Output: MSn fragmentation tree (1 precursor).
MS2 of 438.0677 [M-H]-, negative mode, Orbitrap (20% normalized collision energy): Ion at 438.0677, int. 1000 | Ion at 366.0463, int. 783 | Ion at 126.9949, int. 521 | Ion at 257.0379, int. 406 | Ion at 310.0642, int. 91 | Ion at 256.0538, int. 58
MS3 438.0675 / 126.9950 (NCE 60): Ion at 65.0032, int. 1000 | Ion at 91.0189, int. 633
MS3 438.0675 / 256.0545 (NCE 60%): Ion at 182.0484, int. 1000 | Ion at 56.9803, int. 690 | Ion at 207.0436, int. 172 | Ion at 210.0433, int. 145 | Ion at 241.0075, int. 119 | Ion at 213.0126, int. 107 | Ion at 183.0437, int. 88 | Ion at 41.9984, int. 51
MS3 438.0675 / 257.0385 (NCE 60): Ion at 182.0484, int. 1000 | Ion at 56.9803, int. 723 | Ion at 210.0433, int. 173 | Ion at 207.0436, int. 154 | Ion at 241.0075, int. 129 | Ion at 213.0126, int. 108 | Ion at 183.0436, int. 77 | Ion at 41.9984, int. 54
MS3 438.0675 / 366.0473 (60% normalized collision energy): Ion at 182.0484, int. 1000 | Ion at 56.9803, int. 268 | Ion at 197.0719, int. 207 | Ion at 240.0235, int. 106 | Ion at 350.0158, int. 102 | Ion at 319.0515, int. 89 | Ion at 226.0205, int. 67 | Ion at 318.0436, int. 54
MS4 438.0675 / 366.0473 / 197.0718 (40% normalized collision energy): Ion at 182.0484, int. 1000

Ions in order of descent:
C22H17ClN3O3S-, minus C16H13N3O2S gives C6H4ClO-
C22H17ClN3O3S-, minus C9H7ClO2 gives C13H10N3OS-
C22H17ClN3O3S-, minus C9H8ClNO gives C13H9N2O2S-
C22H17ClN3O3S-, minus C3H4O2 gives C19H13ClN3OS-
What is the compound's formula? C22H18ClN3O3S
Suggested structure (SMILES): CC(Oc1cccc(Cl)c1)C(=O)Nc1ccc2c(c1)Sc1ncccc1C(=O)N2C
